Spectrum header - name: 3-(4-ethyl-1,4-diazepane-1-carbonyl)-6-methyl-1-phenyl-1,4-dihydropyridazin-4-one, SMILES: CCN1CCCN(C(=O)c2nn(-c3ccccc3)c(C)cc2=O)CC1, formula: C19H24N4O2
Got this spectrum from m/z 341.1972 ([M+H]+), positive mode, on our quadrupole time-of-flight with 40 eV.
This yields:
{"mzs": [213.067, 185.072, 270.125, 242.094, 212.083, 215.082, 256.109, 341.199, 86.097, 298.156, 231.078, 142.053],
 "intensities": [100, 90, 37, 30, 27, 22, 13, 11, 10, 6, 5, 4],
 "ion": ["C12H9N2O2+", "C11H9N2O+", "C15H16N3O2+", "C13H12N3O2+", "C12H10N3O+", "C12H11N2O2+", "C14H14N3O2+", "C19H25N4O2+", "C5H12N+", "C17H20N3O2+", "", "C9H6N2+"]}
